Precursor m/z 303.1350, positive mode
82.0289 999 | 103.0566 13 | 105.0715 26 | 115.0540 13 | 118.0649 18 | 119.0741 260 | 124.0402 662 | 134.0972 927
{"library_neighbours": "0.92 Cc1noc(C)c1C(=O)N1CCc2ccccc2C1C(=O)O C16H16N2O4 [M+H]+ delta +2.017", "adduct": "[M+H]+", "neutral_mass": "302.1267", "candidate_formulas": "C17H14N6 (-0.9 ppm), C16H18N2O4 (+3.5 ppm), C16H18F4O (-5.5 ppm); 40 CHNOPSFCl formulas within 10 ppm", "formula": "C16H18N2O4", "fragments": "134.0972 C9H12N+; 124.0402 C6H6NO2+; 82.0289 C4H4NO+", "smiles": "Cc1noc(C)c1C(=O)N(C)C(Cc1ccccc1)C(=O)O", "name": "2-[1-(3,5-dimethyl-1,2-oxazol-4-yl)-N-methylformamido]-3-phenylpropanoic acid", "instrument": "Bruker timsTOF Pro 2", "collision_energy": "40 eV", "ccs": "165.1"}
